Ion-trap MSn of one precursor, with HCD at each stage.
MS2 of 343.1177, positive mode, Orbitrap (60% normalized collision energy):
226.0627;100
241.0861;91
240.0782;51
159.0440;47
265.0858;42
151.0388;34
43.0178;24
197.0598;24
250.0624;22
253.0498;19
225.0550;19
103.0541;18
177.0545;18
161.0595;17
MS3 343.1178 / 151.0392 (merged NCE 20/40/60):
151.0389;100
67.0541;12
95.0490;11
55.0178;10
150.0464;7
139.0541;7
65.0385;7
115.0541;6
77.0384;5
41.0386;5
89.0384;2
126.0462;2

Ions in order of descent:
C19H19O6+, minus C11H12O3 gives C8H7O3+
Which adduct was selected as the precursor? [M+H-H2O]+
What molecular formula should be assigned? C19H20O7
Structure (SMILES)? C(C)(=O)CC1C=CC(O)C2(Oc3cc(C)cc(O)c3C2=O)C1C(=O)OC
